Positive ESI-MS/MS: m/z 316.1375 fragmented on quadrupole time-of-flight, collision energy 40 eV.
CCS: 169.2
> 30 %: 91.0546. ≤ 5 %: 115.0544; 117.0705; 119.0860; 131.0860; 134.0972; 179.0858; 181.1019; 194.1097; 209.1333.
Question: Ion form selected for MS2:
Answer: [M+H]+
Question: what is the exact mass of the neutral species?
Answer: 315.1293
Question: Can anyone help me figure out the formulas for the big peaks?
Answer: 117.0705 C9H9+, 91.0546 C7H7+
Question: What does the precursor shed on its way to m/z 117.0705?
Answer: C9H13NO2S
Question: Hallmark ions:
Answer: 91.0546 = benzyl/tropylium
Question: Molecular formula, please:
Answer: C18H21NO2S
Question: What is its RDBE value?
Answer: 9
Question: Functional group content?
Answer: amide, benzene ring
Question: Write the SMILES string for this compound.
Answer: Cc1ccccc1CCNC(=O)CS(=O)Cc1ccccc1
